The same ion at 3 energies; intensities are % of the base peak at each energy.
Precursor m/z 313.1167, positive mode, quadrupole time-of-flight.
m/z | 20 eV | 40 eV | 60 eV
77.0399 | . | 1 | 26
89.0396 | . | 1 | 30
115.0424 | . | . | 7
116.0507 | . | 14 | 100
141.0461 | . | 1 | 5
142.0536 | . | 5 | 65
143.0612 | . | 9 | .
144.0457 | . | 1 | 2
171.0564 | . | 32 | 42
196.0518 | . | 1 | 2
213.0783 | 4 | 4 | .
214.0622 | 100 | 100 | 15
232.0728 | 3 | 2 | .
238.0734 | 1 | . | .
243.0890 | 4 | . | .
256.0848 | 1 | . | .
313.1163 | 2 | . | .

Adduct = [M+H]+
Fragments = 214.0622 C11H8N3O2+, 171.0564 C10H7N2O+, 142.0536 C9H6N2+, 77.0399 C6H5+
Formula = C13H12N8O2
Smiles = NC(=O)c1cc(C(=O)NCc2nnn[nH]2)nn1-c1ccccc1
